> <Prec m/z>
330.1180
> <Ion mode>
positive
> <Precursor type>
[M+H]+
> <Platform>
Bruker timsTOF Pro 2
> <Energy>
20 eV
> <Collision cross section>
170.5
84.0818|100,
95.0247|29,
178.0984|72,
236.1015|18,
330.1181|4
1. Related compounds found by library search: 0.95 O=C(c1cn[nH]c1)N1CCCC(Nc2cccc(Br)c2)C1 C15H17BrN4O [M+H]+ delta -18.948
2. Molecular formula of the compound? C13H14F3N5O2
3. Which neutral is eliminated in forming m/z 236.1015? C4H2N2O
4. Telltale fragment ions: 84.0818 = tetrahydropyridinium (piperidine type)
5. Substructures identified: amide, piperidine, pyrazole, trifluoromethyl
6. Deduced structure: O=C(c1cn[nH]c1)N1CCCCC1c1nnc(CC(F)(F)F)o1
